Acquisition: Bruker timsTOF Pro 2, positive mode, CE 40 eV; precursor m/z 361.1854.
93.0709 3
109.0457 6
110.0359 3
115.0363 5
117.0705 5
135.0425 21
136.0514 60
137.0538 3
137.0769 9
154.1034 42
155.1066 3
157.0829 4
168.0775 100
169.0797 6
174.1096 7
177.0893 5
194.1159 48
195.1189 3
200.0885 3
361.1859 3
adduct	[M+H]+
neutral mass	360.1773
candidate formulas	C11H21FN10O3 (-0.2 ppm), C16H23F3N4O2 (+2.3 ppm), C14H29FO9 (-4.0 ppm), C13H24N6O6 (+6.6 ppm), C17H29ClN2O4 (-9.6 ppm); 62 CHNOPSFCl formulas within 10 ppm
formula	C16H23F3N4O2
groups	methoxy; urea; piperidine; pyrazole; trifluoromethyl
smiles	COCCn1ccc(NC(=O)N2CCC(C(F)(F)F)C3(CCC3)C2)n1
